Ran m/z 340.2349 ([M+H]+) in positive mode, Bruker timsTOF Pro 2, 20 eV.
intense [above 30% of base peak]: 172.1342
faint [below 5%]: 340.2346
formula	C16H29N5O3
fragments	172.1342 C9H18NO2+
smiles	COCC1CN(Cc2nnnn2CC2CCOCC2)CC(C)(C)O1
